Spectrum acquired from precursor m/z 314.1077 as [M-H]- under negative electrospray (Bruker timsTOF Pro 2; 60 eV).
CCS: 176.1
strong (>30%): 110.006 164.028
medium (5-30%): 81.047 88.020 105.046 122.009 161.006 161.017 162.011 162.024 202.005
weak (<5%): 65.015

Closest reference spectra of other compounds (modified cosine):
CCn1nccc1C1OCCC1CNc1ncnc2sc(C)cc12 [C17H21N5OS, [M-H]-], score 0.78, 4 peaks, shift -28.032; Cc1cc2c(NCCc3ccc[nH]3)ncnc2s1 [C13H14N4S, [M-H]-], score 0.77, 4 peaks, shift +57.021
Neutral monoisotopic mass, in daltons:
315.1154
Formula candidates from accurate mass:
C13H19FN3O3P (+0.5 ppm), C15H17N5OS (-1.3 ppm), C11H20ClF2N3O3 (-3.6 ppm); 40 CHNOPSFCl formulas within 10 ppm
Give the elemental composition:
C15H17N5OS
Deduce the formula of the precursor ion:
C15H16N5OS-
What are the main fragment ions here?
164.028 C7H6N3S-, 162.024 C8H6N2S-, 161.017 C8H5N2S-, 105.046 C6H5N2-, 88.020 C6H2N-
Loss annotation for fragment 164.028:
C8H10N2O
Structure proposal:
Cc1cc2c(NC3CCOC3c3nccn3C)ncnc2s1
